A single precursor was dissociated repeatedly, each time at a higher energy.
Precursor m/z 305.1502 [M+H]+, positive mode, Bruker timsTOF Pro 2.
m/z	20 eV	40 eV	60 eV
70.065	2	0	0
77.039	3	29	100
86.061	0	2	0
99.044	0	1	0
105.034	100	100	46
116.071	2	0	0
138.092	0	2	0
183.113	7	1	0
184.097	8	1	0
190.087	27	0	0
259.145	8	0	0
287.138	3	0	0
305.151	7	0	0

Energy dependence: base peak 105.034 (C7H5O+) at low CE -> 77.039 (C6H5+) at high CE.
1. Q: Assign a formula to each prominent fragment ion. 190.087 C11H12NO2+, 105.034 C7H5O+, 77.039 C6H5+
2. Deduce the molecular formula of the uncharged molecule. C16H20N2O4
3. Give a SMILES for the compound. N(C(=O)CCCNC(=O)c1ccccc1)C(C(=O)O)C1CC1
